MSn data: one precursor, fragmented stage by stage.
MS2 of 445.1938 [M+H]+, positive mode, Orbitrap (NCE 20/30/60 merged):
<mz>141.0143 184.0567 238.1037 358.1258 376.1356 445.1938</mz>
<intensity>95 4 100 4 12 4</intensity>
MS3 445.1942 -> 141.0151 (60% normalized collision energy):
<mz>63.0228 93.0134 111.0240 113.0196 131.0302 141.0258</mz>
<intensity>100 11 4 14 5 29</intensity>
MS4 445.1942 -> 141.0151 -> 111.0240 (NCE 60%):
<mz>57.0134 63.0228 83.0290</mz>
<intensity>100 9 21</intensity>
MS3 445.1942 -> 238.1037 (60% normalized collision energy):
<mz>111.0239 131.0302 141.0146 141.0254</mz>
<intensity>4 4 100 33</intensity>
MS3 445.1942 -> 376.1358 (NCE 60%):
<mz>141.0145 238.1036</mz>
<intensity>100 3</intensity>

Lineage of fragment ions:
C24H27F2N2O4+ -(C17H24N2O3)-> C7H3F2O+
C24H27F2N2O4+ -(C11H13NO3)-> C13H14F2NO+
1. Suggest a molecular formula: C24H26F2N2O4
2. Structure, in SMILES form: O=C(c1ccc(OCC2CCCN(C(=O)c3ccc(F)c(F)c3)C2)cc1)N1CCOCC1
